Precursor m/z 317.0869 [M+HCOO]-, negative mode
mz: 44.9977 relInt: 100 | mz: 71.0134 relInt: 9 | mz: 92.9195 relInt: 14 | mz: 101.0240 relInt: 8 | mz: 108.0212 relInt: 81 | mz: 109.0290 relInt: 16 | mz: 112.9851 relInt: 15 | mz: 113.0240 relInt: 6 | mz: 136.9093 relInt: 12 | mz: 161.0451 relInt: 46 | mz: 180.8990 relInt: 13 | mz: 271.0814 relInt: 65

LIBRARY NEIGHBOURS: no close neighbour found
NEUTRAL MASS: 272.0896
FORMULA: C12H16O7
FRAGMENTS: 271.0814 C12H15O7-, 161.0451 C6H9O5-, 109.0290 C6H5O2-, 108.0212 C6H4O2-, 44.9977 CHO2-
NEUTRAL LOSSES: CH2O2 (formic acid from the adduct) to 271.0814
DIAGNOSTIC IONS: 113.0240 = hexuronic-acid or hexose ring fragment
GROUPS: phenol; alcohol; glycoside; benzene ring
SMILES: OCC1OC(Oc2ccc(O)cc2)C(O)C(O)C1O
INSTRUMENT: Orbitrap ID-X
COLLISION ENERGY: stepped or merged NCE 15/20/60
